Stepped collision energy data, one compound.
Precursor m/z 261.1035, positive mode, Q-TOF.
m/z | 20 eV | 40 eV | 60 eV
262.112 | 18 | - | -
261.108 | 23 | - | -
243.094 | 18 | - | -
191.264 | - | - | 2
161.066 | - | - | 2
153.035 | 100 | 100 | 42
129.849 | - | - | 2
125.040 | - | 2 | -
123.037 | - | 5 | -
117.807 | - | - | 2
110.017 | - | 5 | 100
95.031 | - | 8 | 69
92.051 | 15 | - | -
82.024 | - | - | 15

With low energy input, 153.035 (C8H6FO2+) is the prominent product ion; with high energy input, 110.017 (C6H3FO+) is.
adduct	[M+H]+
fragments	243.094 C14H12FN2O+; 153.035 C8H6FO2+; 110.017 C6H3FO+; 95.031 C6H4F+
formula	C14H13FN2O2
smiles	COc1ccc(C(=O)NCc2ccccn2)c(F)c1
